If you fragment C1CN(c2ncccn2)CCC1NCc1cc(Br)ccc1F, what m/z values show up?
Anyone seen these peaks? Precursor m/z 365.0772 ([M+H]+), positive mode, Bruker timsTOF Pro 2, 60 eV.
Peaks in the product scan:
186.9562 8 C7H5BrF+
162.1038 14 C9H12N3+
160.0887 3 C9H10N3+
147.0791 4 C8H9N3+
146.0719 4 C8H8N3+
145.0769 3 C9H9N2+
134.0720 82 C7H8N3+
133.0647 4 C7H7N3+
120.0559 5 C6H6N3+
108.0566 100 C5H6N3+
107.0606 4 C6H7N2+
106.0407 8 C5H4N3+
96.0565 6 C4H6N3+
92.0501 2 C6H6N+
81.0457 9 C4H5N2+
79.0307 23 C4H3N2+
